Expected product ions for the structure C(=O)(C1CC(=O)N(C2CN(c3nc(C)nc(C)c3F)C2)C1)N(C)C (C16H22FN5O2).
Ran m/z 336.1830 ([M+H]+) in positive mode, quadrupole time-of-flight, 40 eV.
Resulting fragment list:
strong (>30%): 154.079 180.094
medium (5-30%): 140.072 192.094 125.052 122.061 189.114 160.088 318.173 245.121 166.086 139.067 209.120
weak (<5%): 113.052 336.184 98.041 119.061 142.078 72.045 195.114
Ion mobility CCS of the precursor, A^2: 181.9
